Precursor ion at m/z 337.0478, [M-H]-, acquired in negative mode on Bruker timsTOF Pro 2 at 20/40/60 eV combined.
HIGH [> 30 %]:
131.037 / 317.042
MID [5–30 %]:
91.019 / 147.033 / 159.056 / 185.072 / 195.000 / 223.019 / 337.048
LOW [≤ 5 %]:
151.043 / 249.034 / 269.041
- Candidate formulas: C10H16ClFN6S2 (+0.1 ppm), C12H13F3N2O4S (+0.8 ppm), C10H10N8O4S (+1.5 ppm), C7H17ClF2N6OS2 (-3.3 ppm), C9H11F5N2O6 (+4.0 ppm); 124 CHNOPSFCl formulas within 10 ppm
- Neutral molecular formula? C12H13F3N2O4S
- Structure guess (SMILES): CC(=O)Nc1ccc(S(=O)(=O)N2CC(OC(F)F)C2)cc1F
- Which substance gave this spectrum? N-(4-{[3-(difluoromethoxy)azetidin-1-yl]sulfonyl}-2-fluorophenyl)acetamide
